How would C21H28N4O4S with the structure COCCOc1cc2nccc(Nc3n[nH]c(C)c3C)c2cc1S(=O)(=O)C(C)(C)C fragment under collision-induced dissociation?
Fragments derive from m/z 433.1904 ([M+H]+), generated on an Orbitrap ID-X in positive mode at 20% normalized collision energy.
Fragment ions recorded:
{"peakList": [[81.0334, 0.27], [336.0078, 0.26], [359.1168, 0.04, "C17H19N4O3S+"], [377.1281, 1.00, "C17H21N4O4S+"], [433.1904, 0.98, "C21H29N4O4S+"]]}
